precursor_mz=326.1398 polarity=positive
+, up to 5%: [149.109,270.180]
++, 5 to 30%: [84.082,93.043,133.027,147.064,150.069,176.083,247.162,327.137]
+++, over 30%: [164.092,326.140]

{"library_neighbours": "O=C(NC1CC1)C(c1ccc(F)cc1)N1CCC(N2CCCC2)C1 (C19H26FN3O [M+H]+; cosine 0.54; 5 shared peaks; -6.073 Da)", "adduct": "[M+H]+", "neutral_mass": "325.1321", "candidate_formulas": "C12H16F5N5 (-0.2 ppm), C20H15N5 (-0.7 ppm), C12H25ClN3O3P (+1.0 ppm), C12H19N7O2S (+1.3 ppm), C17H24FNS2 (-2.8 ppm); 42 CHNOPSFCl formulas within 10 ppm", "formula": "C12H19N7O2S", "fragments": "247.162 C12H19N6+, 164.092 C7H10N5+, 150.069 C4H12N3OS+, 84.082 C5H10N+", "diagnostic_ions": "84.082 = tetrahydropyridinium (piperidine type)", "name": "4-[(9-ethyl-9H-purin-6-yl)amino]piperidine-1-sulfonamide", "smiles": "CCn1cnc2c(NC3CCN(S(N)(=O)=O)CC3)ncnc21", "instrument": "Bruker timsTOF Pro 2", "collision_energy": "stepped 20/40/60 eV", "ccs": "179.9"}
